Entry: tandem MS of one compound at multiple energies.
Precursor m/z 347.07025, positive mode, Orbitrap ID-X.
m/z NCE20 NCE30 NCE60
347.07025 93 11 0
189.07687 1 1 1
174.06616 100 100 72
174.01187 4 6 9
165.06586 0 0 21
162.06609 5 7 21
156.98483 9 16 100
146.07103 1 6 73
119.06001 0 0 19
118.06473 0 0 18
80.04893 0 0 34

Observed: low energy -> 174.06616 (C9H8N3O+) base peak; high energy -> 156.98483 (C7H3ClFO+) base peak.
Q: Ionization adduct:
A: [M+H]+
Q: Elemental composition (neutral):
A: C16H12ClFN4O2
Q: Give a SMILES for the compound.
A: O=C(c1cc(F)ccc1Cl)N1CCc2nc3cc[nH]n3c(=O)c2C1
